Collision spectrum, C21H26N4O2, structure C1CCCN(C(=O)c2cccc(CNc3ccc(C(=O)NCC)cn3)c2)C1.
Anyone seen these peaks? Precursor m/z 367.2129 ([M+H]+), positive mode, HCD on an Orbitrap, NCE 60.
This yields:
m/z;relative abundance;Ion
91.0540;0.40;C7H7+
119.0489;1.00;C8H7O+
211.0864;0.05;C13H11N2O+
239.0816;0.09;C14H11N2O2+
